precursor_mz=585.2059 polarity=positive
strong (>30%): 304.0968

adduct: [2M+Na]+
neutral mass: 281.1077
formula: C15H12FN5
fragments: 304.0968 C15H12FN5Na+
instrument: Bruker timsTOF Pro 2
collision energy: 20 eV
ccs: 235.8
